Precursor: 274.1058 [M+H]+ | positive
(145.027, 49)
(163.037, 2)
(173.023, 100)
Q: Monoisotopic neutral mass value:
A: 273.0977
Q: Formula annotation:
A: C13H14F3NO2
Q: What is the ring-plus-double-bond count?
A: 6
Q: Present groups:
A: amide, alcohol, benzene ring, piperidine, trifluoromethyl
Q: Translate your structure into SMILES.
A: O=C(c1cccc(C(F)(F)F)c1)N1CCC(O)CC1
Q: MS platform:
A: Bruker timsTOF Pro 2
Q: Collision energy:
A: 40 eV
